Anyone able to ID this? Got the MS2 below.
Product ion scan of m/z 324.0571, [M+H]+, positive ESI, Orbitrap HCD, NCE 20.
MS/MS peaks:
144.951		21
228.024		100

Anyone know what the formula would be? C14H14ClN3O2S
Annotation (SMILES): O=C(c1ccc(Cl)s1)N1CCCC(Oc2cnccn2)C1
